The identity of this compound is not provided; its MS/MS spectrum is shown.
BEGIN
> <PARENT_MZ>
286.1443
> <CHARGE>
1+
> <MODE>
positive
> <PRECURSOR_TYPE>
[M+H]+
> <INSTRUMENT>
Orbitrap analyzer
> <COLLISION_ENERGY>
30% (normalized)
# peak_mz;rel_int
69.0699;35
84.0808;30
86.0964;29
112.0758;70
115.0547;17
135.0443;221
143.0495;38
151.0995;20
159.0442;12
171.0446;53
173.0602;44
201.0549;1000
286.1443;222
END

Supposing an [M+H]+ ion, M works out to 286.1443 - 1.0073 = 285.1370 Da.
Searched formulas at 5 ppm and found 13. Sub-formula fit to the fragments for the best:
C9H21ClFN5O2 +0.9 ppm, 80%
C8H21FN5O3P +1.5 ppm, 85%
C17H19NO3 +1.9 ppm, 100%
C7H17F2N7O3 +3.3 ppm, 90%
Formula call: C17H19NO3 | +1.9 ppm | RDBE 9
Going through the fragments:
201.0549 C12H9O3+, loss of piperidine (C5H11N)
173.0602 C11H9O2+, loss of C6H11NO
171.0446 C11H7O2+, loss of C6H13NO
143.0495 C10H7O+, loss of C7H13NO2
135.0443 C8H7O2+, loss of C9H13NO
112.0758 C6H10NO+, loss of C11H10O2
69.0699 C5H9+, loss of C12H11NO3
The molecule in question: piperine (C17H19NO3), SMILES c1cc2c(cc1C=CC=CC(=O)N1CCCCC1)OCO2.
Biosynthesis-based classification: Alkaloids > Lysine alkaloids > Piperidine alkaloids
Commonly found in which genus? Piper
